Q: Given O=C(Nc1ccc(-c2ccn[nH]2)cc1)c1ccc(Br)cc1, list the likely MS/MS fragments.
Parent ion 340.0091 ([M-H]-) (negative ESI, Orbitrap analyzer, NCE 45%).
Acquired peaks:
(340.0082 0.21) "C16H11BrN3O-", (312.0021 0.03), (184.0507 1.00) "C10H6N3O-", (156.0447 0.08), (141.0452 0.03) "C9H5N2-", (78.9183 0.79) "Br-", (41.9980 0.07) "CNO-".
